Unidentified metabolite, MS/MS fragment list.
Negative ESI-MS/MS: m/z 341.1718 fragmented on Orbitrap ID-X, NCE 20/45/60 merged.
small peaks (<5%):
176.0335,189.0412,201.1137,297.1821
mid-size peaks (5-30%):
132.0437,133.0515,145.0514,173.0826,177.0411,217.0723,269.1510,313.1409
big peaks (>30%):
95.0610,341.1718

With [M-H]- as the ion type, we get M = 341.1718 + 1.0073 = 342.1791.
Entry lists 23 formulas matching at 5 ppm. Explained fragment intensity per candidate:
C12H23ClN10 -1.4 ppm, 72%
C17H30N2OS2 -2.6 ppm, 54%
C15H21F3N6 +3.2 ppm, 72%
C17H22N6O2 -3.9 ppm, 100%
C9H24ClFN10O -4.8 ppm, 63%
The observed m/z 269.1510 matches C14H17N6-, which is contained in C17H22N6O2 and absent from C12H23ClN10.
Record: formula C17H22N6O2; mass accuracy -3.9 ppm; RDBE 10; chosen by fragment support.
Going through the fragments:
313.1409 C15H17N6O2-, loss of ethylene (C2H4)
269.1510 C14H17N6-, loss of C3H4O2
217.0723 C10H9N4O2-, loss of C7H12N2
177.0411 C7H5N4O2-, loss of C10H16N2
173.0826 C9H9N4-, loss of C8H12N2O2
145.0514 C7H5N4-, loss of C10H16N2O2
133.0515 C6H5N4-, loss of C11H16N2O2
132.0437 C6H4N4-, loss of C11H17N2O2
95.0610 C5H7N2-, loss of C12H14N4O2
Annotation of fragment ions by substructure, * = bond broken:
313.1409 *n1c(NCCCn2nc(C)cc2C)nc2cc(C(=O)O)cnc21
269.1510 *c1cnc2c(c1)nc(NCCCn1nc(C)cc1C)n2*
217.0723 *CNc1nc2cc(C(=O)O)cnc2n1CC
177.0411 *Nc1nc2cc(C(=O)O)cnc2n1*
Best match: 2-{[3-(3,5-dimethyl-1H-pyrazol-1-yl)propyl]amino}-3-ethyl-3H-imidazo[4,5-b]pyridine-6-carboxylic acid (C17H22N6O2), SMILES CCn1c(NCCCn2nc(C)cc2C)nc2cc(C(=O)O)cnc21
